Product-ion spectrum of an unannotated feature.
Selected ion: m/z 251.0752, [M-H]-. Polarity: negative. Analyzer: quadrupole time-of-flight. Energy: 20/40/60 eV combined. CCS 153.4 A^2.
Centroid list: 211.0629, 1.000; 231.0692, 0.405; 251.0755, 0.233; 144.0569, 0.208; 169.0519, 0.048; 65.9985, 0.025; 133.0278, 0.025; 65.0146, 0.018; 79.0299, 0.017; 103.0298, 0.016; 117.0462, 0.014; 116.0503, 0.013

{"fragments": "231.0692 C11H8FN4O-; 211.0629 C11H7N4O-; 169.0519 C9H5N4-; 144.0569 C8H6N3-", "neutral_losses": "FH (hydrogen fluoride) to 231.0692", "formula": "C11H10F2N4O", "smiles": "O=C(NCC(F)F)c1cc(-c2ccncc2)[nH]n1"}
